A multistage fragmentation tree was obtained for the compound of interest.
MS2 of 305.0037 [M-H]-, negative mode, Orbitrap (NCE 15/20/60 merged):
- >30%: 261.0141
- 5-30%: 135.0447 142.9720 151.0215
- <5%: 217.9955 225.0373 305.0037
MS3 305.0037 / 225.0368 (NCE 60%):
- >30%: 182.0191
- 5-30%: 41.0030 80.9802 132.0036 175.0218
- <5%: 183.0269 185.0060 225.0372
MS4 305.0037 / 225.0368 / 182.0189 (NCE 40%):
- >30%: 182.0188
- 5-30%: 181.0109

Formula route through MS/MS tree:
C15H10ClO3S-, minus CHClO2 gives C14H9OS-, minus C2H3O gives C12H6S-
Elemental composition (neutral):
C15H11ClO3S
Suggested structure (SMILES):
CC(=O)c1ccc(Sc2ccc(Cl)cc2C(=O)O)cc1
Proper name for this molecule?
2-[(4-acetylphenyl)sulfanyl]-5-chlorobenzoic acid
